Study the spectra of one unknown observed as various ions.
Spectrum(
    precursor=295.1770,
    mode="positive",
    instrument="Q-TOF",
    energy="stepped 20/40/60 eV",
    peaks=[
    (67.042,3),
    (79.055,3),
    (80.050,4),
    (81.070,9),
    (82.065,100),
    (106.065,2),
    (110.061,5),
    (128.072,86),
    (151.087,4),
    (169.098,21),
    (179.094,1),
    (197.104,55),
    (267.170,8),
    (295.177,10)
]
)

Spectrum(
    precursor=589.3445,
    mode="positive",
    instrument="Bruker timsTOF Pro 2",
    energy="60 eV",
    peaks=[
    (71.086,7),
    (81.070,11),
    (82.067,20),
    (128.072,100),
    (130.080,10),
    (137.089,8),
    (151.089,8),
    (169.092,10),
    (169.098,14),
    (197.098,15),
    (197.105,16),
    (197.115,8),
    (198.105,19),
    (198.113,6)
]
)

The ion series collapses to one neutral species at 294.1697 from 295.1770 as [M+H]+; 294.1686 from 589.3445 as [2M+H]+.
1. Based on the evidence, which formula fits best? C14H22N4O3
2. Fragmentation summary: from the [2M+H]+ precursor, 128.072 C6H10NO2+, 82.067 C5H8N+, 81.070 C6H9+, 71.086 C5H11+
3. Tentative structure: CC(C)CCC(=O)NC1CC(C(=O)O)CC1n1ccnn1
